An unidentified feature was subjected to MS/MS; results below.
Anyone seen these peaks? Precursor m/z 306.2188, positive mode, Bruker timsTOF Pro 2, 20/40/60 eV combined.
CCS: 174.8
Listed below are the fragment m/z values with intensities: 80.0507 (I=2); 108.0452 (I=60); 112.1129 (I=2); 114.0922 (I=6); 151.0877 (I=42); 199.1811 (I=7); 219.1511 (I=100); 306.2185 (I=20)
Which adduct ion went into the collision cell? [M+H]+
Formula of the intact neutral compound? C17H27N3O2
Annotated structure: Cc1[nH]ccc1C(=O)N(CCN1CCOCC1)C1CCCC1
